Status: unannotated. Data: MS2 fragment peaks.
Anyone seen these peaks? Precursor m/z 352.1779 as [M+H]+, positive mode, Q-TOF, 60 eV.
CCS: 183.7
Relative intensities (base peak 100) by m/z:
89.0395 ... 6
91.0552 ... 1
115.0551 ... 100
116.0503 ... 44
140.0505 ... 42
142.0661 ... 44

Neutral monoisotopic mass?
351.1695
Top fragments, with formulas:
142.0661 C10H8N+, 140.0505 C10H6N+, 116.0503 C8H6N+, 115.0551 C9H7+
m/z 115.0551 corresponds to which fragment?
C9H7+
What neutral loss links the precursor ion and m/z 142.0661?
C9H14N4O2
Molecular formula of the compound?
C19H21N5O2
Functional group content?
amide; nitrile; benzene ring; morpholine
Any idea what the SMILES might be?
CCn1cnnc1C1CN(C(=O)C2(c3ccc(C#N)cc3)CC2)CCO1
